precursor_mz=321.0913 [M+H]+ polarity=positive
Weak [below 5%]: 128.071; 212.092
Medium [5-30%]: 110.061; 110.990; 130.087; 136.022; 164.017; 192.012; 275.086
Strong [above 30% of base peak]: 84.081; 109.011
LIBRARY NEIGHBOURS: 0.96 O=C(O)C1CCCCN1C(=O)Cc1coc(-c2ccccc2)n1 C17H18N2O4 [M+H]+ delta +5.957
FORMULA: C15H16N2O4S
PRECURSOR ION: C15H17N2O4S+
GROUPS: carboxylic acid; amide; piperidine; thiophene
SMILES: O=C(O)C1CCCCN1C(=O)Cc1coc(-c2cccs2)n1
NAME: (2R)-1-{2-[2-(thiophen-2-yl)-1,3-oxazol-4-yl]acetyl}piperidine-2-carboxylic acid
INSTRUMENT: Bruker timsTOF Pro 2
COLLISION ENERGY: 40 eV
CCS: 171.7
